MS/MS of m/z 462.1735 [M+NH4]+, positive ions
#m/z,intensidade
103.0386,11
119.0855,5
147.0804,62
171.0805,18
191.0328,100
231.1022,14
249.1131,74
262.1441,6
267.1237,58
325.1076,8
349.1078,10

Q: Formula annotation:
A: C24H25FO5S
Q: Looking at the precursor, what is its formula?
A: C24H29FNO5S+
Q: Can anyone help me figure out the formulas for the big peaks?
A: 267.1237 C14H19O5+; 191.0328 C11H8FS+; 171.0805 C12H11O+; 147.0804 C10H11O+; 119.0855 C9H11+; 103.0386 C4H7O3+
Q: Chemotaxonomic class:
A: Carbohydrates and carbohydrate conjugates
Q: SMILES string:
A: Cc1ccc(C2OC(CO)C(O)C(O)C2O)cc1Cc1ccc(-c2ccc(F)cc2)s1
Q: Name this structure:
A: Canagliflozin
Q: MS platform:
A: Orbitrap ID-X
Q: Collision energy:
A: NCE 20%
